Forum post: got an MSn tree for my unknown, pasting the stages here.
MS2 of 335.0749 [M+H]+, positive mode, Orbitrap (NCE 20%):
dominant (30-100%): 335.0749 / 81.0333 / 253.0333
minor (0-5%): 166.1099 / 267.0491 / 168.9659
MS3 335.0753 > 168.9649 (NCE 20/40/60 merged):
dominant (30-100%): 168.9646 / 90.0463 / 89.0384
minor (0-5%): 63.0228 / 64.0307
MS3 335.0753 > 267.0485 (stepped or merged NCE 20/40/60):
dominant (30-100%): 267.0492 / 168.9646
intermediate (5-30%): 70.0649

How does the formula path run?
C16H20BrN2O+ -(C9H14N2O)-> C7H6Br+
C16H20BrN2O+ -(C4H4O)-> C12H16BrN2+
Q: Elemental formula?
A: C16H19BrN2O
Q: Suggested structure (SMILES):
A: Brc1ccccc1CN1CCN(Cc2ccco2)CC1
Q: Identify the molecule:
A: 1-(2-Bromobenzyl)-4-(2-furylmethyl)piperazine
